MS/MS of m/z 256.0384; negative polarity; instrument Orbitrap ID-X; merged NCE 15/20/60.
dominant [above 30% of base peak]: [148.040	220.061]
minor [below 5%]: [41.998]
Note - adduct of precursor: [M+Cl]-. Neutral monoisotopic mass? 221.0688. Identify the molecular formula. C11H11NO4. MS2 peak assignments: 220.061 C11H10NO4-, 148.040 C8H6NO2-, 41.998 CNO-. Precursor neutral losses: ClH (hydrogen chloride) to 220.061. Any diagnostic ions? 41.998 = cyanate. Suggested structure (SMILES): Cc1ccc2oc(=O)n(CCC(=O)O)c2c1.
